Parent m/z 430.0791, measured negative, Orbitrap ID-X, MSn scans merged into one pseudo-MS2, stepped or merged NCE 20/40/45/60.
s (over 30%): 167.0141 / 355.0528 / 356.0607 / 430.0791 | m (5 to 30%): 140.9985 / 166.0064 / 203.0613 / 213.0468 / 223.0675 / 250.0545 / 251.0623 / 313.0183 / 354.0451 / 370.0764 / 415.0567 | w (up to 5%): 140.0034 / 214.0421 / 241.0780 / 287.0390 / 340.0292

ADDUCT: [M-H]-
FORMULA: C21H19ClFN3O2S
FRAGMENTS: 415.0567 C20H15ClFN3O2S-, 370.0764 C19H14ClFN3O2-, 356.0607 C18H12ClFN3O2-, 313.0183 C16H7ClFN2O2-, 213.0468 C12H6FN2O-
SMILES: COc1ccc(Nc2c(C(=O)N3CCSCC3)cnc3ccc(F)cc23)cc1Cl
